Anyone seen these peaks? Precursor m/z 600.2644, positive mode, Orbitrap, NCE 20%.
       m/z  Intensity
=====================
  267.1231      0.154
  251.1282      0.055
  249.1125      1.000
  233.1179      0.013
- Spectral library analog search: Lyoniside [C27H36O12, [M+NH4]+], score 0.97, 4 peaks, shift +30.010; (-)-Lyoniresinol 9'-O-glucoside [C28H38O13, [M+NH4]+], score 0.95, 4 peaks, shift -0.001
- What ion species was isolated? [M+NH4]+
- Possible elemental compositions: C22H39N4O12P (+0.6 ppm), C28H38O13 (-1.1 ppm), C26H31FN10O3S (+3.5 ppm), C21H36ClFN8O8 (-3.9 ppm); 294 CHNOPSFCl formulas within 5 ppm
- Top-ranked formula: C28H38O13
- Superclass/class: Lignans, neolignans and related compounds > Lignan glycosides
- Which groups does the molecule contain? phenol, alcohol, methoxy, glycoside, benzene ring
- Tentative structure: COc1cc(C2c3c(cc(OC)c(O)c3OC)CC(COC3OC(CO)C(O)C(O)C3O)C2CO)cc(OC)c1O
